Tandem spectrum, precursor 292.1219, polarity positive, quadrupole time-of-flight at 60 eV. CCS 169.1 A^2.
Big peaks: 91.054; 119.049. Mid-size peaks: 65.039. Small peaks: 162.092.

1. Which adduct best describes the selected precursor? [M+H]+
2. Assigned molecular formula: C15H18ClN3O
3. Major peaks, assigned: 119.049 C8H7O+; 91.054 C7H7+
4. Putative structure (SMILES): Cc1ccc(C(=O)NCCn2nc(C)c(Cl)c2C)cc1
